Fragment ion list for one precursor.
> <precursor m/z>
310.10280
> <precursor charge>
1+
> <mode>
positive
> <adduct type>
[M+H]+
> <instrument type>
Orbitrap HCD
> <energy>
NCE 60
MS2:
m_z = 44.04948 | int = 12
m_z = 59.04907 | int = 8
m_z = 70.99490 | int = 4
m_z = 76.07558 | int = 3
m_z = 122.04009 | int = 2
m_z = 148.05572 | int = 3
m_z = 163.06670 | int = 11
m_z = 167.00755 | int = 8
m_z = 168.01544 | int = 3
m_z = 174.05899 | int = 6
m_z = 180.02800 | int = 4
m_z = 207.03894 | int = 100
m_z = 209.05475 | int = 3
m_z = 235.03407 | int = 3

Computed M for [M+H]+: 310.10280 - 1.0073 = 309.0955
A 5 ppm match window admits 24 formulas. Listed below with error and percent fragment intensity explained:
C15H20NO2PS +0.9 ppm, 87%
C8H15F4N3O5 +2.4 ppm, 83%
C14H16FN3O2S +2.6 ppm, 100%
C13H18ClF2NO3 +3.9 ppm, 78%
The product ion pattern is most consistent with C14H16FN3O2S (mass error +2.6 ppm, RDBE 8).
Annotated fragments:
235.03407 C11H8FN2OS+, loss of C3H9NO
209.05475 C10H10FN2S+, loss of C4H7NO2
207.03894 C10H8FN2S+, loss of C4H9NO2
59.04907 C3H7O+, loss of C11H10FN3OS
44.04948 C2H6N+, loss of C12H11FN2O2S
Conclusion: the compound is COCCNC(=O)Cc1csc(Nc2ccc(F)cc2)n1, formula C14H16FN3O2S.
